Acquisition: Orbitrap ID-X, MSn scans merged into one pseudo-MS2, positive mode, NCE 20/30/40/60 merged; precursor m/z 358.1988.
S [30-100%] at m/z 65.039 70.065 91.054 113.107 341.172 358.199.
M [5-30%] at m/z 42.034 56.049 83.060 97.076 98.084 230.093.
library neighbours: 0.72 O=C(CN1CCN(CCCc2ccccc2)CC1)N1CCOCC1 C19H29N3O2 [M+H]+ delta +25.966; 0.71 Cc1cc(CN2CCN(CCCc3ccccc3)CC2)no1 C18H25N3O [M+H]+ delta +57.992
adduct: [M+H]+
candidate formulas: C17H23N7O2 (+0.6 ppm), C16H33ClFNO2S (+3.0 ppm), C14H29F2N3O3S (+4.9 ppm); 21 CHNOPSFCl formulas within 5 ppm
formula: C17H23N7O2
diagnostic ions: 91.054 = benzyl/tropylium
smiles: CN1CCN(CC(=O)Nc2c(C(N)=O)nnn2Cc2ccccc2)CC1
